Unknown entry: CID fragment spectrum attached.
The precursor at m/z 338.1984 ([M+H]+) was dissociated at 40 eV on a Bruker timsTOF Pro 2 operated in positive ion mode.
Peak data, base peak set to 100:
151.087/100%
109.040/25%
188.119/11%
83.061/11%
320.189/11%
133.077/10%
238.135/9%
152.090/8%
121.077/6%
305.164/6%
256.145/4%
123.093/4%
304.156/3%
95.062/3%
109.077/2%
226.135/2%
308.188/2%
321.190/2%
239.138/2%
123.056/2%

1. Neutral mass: 337.1903
2. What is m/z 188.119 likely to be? C11H14N3+
3. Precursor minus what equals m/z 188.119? C8H10N2O
4. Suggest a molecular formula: C19H23N5O
5. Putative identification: rac-N-[(2R,3R)-2-(1-methyl-1H-imidazol-2-yl)oxolan-3-yl]-6-(propan-2-yl)quinazolin-4-amine
6. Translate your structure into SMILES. CC(C)c1ccc2ncnc(NC3CCOC3c3nccn3C)c2c1
